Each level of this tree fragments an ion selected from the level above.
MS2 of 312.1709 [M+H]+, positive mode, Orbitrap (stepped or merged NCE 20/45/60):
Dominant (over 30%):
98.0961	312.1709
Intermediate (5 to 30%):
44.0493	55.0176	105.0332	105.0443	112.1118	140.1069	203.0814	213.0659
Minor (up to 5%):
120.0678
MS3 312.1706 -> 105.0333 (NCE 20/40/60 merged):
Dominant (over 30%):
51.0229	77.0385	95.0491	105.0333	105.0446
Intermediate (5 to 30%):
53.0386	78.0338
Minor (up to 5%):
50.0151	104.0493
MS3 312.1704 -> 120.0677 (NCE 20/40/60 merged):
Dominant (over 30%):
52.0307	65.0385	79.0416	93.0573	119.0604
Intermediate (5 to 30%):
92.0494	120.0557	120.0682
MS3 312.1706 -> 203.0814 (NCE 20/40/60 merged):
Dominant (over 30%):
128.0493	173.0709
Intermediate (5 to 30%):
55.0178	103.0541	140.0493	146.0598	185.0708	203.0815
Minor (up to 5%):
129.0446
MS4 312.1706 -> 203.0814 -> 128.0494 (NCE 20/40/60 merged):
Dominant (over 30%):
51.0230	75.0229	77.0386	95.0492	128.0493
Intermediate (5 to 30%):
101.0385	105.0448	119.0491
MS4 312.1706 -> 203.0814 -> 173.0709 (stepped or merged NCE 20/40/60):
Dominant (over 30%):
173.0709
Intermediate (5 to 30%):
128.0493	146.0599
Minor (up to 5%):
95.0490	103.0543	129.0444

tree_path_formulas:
C18H22N3O2+ -(C7H11N)-> C11H11N2O2+ -(CH2O)-> C10H9N2O+
What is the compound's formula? C18H21N3O2. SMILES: O=C(Cn1cnc(-c2ccccc2)cc1=O)N1CCCCCC1.
